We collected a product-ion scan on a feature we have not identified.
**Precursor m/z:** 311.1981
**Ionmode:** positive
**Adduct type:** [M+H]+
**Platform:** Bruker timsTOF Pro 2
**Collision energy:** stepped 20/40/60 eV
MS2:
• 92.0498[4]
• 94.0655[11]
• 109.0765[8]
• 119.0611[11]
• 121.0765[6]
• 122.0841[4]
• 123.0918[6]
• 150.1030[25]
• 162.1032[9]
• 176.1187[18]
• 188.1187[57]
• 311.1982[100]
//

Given [M+H]+, one obtains M = 311.1981 - 1.0073 = 310.1908 Da.
21 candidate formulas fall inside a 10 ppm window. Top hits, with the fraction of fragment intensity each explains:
C17H22N6 +0.7 ppm, 100%
C14H23FN6O -2.9 ppm, 100%
C16H27ClN4 -5.2 ppm, 64%
C10H27N6O3P +8.4 ppm, 36%
Coverage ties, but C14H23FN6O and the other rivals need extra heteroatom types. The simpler C17H22N6 is right (+0.7 ppm; RDBE 10).
Which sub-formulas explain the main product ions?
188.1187 C11H14N3+, loss of C6H9N3
176.1187 C10H14N3+, loss of C7H9N3
162.1032 C9H12N3+, loss of C8H11N3
150.1030 C8H12N3+, loss of C9H11N3
121.0765 C7H9N2+, loss of C10H14N4
119.0611 C7H7N2+, loss of C10H16N4
109.0765 C6H9N2+, loss of C11H14N4
92.0498 C6H6N+, loss of C11H17N5
These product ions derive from Cc1cc(N2CCN(c3ccnc(C4CC4)n3)CC2)nc(C)n1, molecular formula C17H22N6.
